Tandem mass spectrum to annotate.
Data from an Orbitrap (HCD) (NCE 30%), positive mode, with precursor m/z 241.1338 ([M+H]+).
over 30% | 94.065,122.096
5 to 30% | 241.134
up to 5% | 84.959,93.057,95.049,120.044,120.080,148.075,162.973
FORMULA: C15H16N2O
SMILES: CCc1ccc(NC(=O)Nc2ccccc2)cc1
NAME: INH14
